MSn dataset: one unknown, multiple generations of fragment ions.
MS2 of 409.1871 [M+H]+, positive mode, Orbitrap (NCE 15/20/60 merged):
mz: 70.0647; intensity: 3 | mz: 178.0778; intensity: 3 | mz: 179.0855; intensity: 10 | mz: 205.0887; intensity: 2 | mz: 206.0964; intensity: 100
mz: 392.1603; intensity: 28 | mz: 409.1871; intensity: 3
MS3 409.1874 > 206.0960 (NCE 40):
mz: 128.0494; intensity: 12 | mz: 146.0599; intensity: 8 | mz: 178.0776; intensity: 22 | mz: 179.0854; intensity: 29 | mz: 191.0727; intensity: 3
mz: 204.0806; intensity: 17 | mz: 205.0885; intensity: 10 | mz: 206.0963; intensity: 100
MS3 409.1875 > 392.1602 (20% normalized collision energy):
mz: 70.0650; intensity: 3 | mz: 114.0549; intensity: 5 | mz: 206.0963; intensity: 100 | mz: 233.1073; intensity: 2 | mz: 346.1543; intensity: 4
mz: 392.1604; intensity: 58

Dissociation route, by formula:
C22H25N4O4+ -(C7H13N3O4)-> C15H12N+
C22H25N4O4+ -(H3N)-> C22H22N3O4+
Based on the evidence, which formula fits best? C22H24N4O4
Inferred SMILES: NC(=O)NCCCC(NC(=O)Cn1c(-c2ccccc2)cc2ccccc21)C(=O)O
Substance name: EiM08-07336
